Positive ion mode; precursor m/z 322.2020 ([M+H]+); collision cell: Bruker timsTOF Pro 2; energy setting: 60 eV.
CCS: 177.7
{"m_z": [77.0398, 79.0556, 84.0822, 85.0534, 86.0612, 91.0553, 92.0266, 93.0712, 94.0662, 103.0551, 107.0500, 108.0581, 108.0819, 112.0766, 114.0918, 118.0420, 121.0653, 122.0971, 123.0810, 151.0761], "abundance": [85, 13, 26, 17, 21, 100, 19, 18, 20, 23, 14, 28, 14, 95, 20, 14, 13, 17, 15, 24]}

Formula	C18H27NO4
Smiles	C(COc1cccc(OC)c1)N1CCOCC1C1CCCC1O
